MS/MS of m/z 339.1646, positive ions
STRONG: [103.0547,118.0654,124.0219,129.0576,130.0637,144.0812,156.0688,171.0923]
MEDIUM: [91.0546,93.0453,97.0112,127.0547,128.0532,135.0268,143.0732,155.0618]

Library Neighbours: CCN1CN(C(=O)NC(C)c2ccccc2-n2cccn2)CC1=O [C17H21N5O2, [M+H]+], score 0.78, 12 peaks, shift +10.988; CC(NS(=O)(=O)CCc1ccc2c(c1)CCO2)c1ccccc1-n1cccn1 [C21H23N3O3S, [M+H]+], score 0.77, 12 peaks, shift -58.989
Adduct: [M+H]+
Neutral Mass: 338.1565
Candidate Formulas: C19H22N4S (+2.4 ppm), C15H30O4S2 (-3.6 ppm), C15H28ClFN2OS (-6.4 ppm); 46 CHNOPSFCl formulas within 10 ppm
Formula: C19H22N4S
Precursor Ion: C19H23N4S+
Fragments: 171.0923 C11H11N2+, 156.0688 C10H8N2+, 124.0219 C6H6NS+
Smiles: c1cnn(-c2ccccc2C(C)NCc2cnc(C3CCC3)s2)c1
Name: [(2-cyclobutyl-1,3-thiazol-5-yl)methyl]({1-[2-(1H-pyrazol-1-yl)phenyl]ethyl})amine
Instrument: Bruker timsTOF Pro 2
Collision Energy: 60 eV
Ccs: 184.1
